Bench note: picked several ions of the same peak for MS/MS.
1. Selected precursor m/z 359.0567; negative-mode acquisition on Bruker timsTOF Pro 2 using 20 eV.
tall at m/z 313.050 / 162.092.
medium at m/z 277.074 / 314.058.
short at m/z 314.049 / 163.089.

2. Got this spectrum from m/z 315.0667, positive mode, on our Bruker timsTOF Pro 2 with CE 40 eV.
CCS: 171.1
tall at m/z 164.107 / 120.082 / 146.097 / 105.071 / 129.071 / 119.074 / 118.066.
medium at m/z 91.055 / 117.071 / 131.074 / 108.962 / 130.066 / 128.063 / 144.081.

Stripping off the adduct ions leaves 314.0585 from 359.0567 as [M+HCOO]-; 314.0594 from 315.0667 as [M+H]+.
Formula	C14H16Cl2N2O2
Fragments	from the [M+H]+ precursor, 164.107 C10H14NO+, 146.097 C10H12N+, 129.071 C10H9+, 120.082 C8H10N+, 105.071 C8H9+
Smiles	O=C(NCC=C(Cl)Cl)N1CCOC(c2ccccc2)C1
Name	N-(3,3-dichloroprop-2-en-1-yl)-2-phenylmorpholine-4-carboxamide
